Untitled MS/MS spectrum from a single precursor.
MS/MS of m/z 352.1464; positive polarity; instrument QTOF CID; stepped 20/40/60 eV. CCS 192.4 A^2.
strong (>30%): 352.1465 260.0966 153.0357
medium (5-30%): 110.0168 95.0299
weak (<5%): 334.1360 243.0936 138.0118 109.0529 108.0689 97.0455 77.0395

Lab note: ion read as [M+H]+, so M = 352.1464 - 1.0073 = 351.1391 Da.
Taking C20H18FN3O2 from the 69 candidates at 10 ppm (+2.3 ppm error, RDBE 13).
Proposed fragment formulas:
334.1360 C20H17FN3O+, loss of water (H2O)
260.0966 C14H13FN2O2+, loss of C6H6N
153.0357 C8H6FO2+, loss of C12H13N3
97.0455 C6H6F+, loss of C14H13N3O2
95.0299 C6H4F+, loss of C14H15N3O2
Matched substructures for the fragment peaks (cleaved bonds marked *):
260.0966 *Nc1ccc(NC(=O)c2cc(F)ccc2OC)cc1
153.0357 *C(=O)c1cc(F)ccc1OC
97.0455 *c1ccc(F)cc1*
95.0299 *c1ccc(F)cc1*
Conclusion: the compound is COc1ccc(F)cc1C(=O)Nc1ccc(NCc2ccccn2)cc1, formula C20H18FN3O2.
